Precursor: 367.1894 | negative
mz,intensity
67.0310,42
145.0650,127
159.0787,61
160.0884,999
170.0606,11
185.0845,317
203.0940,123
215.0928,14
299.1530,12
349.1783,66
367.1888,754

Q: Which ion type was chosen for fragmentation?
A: [M-H]-
Q: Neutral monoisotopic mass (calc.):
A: 368.1961
Q: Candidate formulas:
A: C19H24N6O2 (+1.6 ppm), C13H26F2N6O4 (-4.6 ppm), C12H29N6O5P (+8.1 ppm); 53 CHNOPSFCl formulas within 10 ppm
Q: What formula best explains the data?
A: C19H24N6O2
Q: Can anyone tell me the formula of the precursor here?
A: C19H23N6O2-
Q: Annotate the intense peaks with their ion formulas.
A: 203.0940 C10H11N4O-; 185.0845 C10H9N4-; 160.0884 C9H10N3-
Q: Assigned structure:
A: c12ccc(C(=O)NC3CC(Cn4ccnc4)CC3O)cc1nc(N(C)C)[nH]2
Q: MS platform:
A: Bruker timsTOF Pro 2
Q: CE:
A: 40 eV
Q: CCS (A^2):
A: 203.6
